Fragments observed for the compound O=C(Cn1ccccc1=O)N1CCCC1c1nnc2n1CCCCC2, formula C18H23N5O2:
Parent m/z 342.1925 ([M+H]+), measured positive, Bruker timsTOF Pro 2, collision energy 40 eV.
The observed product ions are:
207.162 6 C11H19N4+
190.135 3 C11H16N3+
138.103 100 C7H12N3+
136.040 38 C7H6NO2+
108.045 24 C6H6NO+
80.050 7 C5H6N+
